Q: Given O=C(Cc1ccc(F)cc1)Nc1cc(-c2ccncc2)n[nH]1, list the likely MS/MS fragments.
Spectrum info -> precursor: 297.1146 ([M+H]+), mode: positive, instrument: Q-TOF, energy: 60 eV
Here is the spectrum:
183.0623 ... 0.024
160.0762 ... 0.037
131.0610 ... 1.000
117.0581 ... 0.107
116.0496 ... 0.024 (C8H6N+)
109.0458 ... 0.730 (C7H6F+)
106.0658 ... 0.160
105.0578 ... 0.088
105.0460 ... 0.062
104.0503 ... 0.604
89.0393 ... 0.084
83.0295 ... 0.142
79.0427 ... 0.302
77.0400 ... 0.077
Collision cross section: 177.7
